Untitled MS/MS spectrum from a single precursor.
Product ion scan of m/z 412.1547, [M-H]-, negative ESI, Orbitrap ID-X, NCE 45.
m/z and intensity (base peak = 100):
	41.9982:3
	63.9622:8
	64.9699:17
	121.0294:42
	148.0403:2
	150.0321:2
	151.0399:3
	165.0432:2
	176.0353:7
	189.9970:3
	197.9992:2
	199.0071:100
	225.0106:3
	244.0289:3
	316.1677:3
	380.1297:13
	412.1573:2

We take [M-H]-, so the intact neutral weighs 412.1547 + 1.0073 = 413.1620 Da.
For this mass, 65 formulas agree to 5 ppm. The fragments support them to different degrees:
C18H27N3O6S -0.2 ppm, 100%
C16H29F2N3O3S2 +0.3 ppm, 96%
C11H27N9O4S2 -1.9 ppm, 93%
Fragment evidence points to C18H27N3O6S; deviation -0.2 ppm, 7 rings plus double bonds.
Identify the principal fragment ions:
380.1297 C17H22N3O5S-, loss of methanol (CH4O)
225.0106 C9H7NO4S-, loss of C9H19N2O2
199.0071 C8H7O4S-, loss of C10H19N3O2
151.0399 C8H7O3-, loss of C10H19N3O3S
121.0294 C7H5O2-, loss of C11H21N3O4S
64.9699 HO2S-, loss of C18H25N3O4
63.9622 O2S-, loss of C18H26N3O4
41.9982 CNO-, loss of C17H26N2O5S; cyanate
In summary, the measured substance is COC(=O)c1ccc(OC)c(S(=O)(=O)NCC2CCN(C(=O)N(C)C)CC2)c1, of composition C18H27N3O6S.
Some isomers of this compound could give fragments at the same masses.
